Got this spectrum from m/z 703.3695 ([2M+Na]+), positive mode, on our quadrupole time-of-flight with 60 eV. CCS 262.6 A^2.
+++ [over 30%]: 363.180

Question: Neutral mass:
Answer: 340.1899
Question: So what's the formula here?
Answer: C19H24N4O2
Question: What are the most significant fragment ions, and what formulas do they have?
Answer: 363.180 C19H24N4NaO2+
